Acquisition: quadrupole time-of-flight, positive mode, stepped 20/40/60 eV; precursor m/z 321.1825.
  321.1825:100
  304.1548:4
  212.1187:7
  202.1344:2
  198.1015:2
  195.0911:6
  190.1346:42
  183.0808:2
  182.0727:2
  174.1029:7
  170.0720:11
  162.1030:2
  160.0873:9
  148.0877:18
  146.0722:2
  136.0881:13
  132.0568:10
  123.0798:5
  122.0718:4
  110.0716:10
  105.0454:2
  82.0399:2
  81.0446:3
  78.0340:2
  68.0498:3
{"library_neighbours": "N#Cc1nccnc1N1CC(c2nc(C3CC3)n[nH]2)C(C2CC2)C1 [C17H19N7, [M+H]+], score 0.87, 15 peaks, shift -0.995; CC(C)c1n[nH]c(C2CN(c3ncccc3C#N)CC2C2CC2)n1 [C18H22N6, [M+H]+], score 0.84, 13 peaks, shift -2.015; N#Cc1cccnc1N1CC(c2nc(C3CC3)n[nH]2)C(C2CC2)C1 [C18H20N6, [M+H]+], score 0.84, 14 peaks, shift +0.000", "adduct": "[M+H]+", "candidate_formulas": "C16H29ClO4 (-0.7 ppm), C18H20N6 (+0.9 ppm), C10H21F5N6 (+1.4 ppm), C12H24F4N2O3 (+9.1 ppm), C10H21FN8O3 (+9.9 ppm); 28 CHNOPSFCl formulas within 10 ppm", "formula": "C18H20N6", "fragments": "190.1346 C11H16N3+; 148.0877 C8H10N3+; 136.0881 C7H10N3+", "smiles": "N#Cc1ccncc1N1CC(c2nc(C3CC3)n[nH]2)C(C2CC2)C1", "name": "3-[(3R,4R)-3-cyclopropyl-4-(3-cyclopropyl-1H-1,2,4-triazol-5-yl)pyrrolidin-1-yl]pyridine-4-carbonitrile"}
